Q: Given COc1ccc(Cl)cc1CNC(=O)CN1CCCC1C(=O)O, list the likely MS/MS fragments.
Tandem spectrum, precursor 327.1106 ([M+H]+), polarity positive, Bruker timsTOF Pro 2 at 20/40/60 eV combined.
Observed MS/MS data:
- 70.0660 9
- 82.0657 13
- 84.0814 3
- 89.0388 5
- 91.0547 2
- 99.0003 3
- 100.0765 53
- 125.0160 40
- 127.0316 4
- 128.0712 96
- 155.0264 45
- 281.1054 100
- 327.1109 34
Collision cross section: 180.9
